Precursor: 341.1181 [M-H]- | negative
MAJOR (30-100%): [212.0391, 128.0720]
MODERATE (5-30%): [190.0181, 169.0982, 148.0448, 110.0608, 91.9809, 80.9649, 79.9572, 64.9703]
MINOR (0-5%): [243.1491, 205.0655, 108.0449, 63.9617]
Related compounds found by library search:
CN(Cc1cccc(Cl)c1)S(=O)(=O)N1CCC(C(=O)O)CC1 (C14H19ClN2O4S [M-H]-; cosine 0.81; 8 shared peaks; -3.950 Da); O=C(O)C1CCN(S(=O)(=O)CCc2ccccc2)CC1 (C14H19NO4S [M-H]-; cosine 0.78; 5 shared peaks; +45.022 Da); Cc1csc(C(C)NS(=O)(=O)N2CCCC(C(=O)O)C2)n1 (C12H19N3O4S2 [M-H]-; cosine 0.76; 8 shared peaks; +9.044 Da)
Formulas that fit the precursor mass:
C15H19F5O3 (-0.2 ppm), C15H22N2O5S (+1.3 ppm), C10H23ClN6O3S (+3.8 ppm), C21H17F3O (+6.5 ppm), C18H24F2S2 (-9.9 ppm); 74 CHNOPSFCl formulas within 10 ppm
Provide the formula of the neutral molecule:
C15H22N2O5S
Annotate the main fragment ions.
212.0391 C9H10NO3S-, 148.0448 C5H10NO2S-, 128.0720 C6H10NO2-, 110.0608 C6H8NO-, 91.9809 CH2NO2S-
Groups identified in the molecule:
carboxylic acid; alcohol; sulfonamide; benzene ring; piperidine
Canonical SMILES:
O=C(O)C1CCCN(S(=O)(=O)NCC(O)Cc2ccccc2)C1
Which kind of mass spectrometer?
Bruker timsTOF Pro 2
CE:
40 eV
CCS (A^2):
175.1
